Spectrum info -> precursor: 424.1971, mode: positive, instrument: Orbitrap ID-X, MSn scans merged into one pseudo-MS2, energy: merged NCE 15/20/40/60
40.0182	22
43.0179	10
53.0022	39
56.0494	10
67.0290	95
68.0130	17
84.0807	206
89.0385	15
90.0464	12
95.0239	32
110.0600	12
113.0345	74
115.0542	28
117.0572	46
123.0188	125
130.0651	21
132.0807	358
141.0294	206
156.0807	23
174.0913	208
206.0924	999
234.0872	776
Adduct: [M+H]+
Neutral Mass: 423.1907
Formula: C22H25N5O4
Fragments: 234.0872 C11H12N3O3+; 206.0924 C10H12N3O2+; 174.0913 C11H12NO+; 132.0807 C9H10N+; 84.0807 C5H10N+
Diagnostic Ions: 84.0807 = tetrahydropyridinium (piperidine type)
Groups: amide; benzene ring; piperidine
Smiles: CC(=O)N1CCC(NC(=O)C2CCCCN2C(=O)c2ccc(=O)[nH]n2)c2ccccc21
